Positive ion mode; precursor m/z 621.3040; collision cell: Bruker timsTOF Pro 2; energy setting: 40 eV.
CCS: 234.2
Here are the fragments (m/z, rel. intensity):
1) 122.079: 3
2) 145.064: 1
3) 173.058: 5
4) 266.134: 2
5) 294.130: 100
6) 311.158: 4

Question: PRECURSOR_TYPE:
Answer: [2M+H]+
Question: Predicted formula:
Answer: C16H20F2N2O2
Question: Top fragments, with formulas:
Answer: 294.130 C16H18F2NO2+
Question: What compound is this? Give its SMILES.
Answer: COc1cccc2c1CCC2(N)C(=O)N1CCCC(F)(F)C1
